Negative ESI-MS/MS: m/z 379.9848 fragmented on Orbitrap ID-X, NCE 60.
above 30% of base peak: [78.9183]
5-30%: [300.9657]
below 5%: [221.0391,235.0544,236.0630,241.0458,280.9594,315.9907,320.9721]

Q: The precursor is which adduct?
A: [M-H]-
Q: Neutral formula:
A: C15H10BrF2N3O2
Q: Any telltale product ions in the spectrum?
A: 78.9183 = bromide
Q: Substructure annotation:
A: carboxylic acid, aniline nitrogen, benzene ring, imidazole, aryl fluoride, aryl bromide
Q: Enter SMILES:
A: Cn1cnc2c(F)c(Nc3ccc(Br)cc3F)c(C(=O)O)cc21
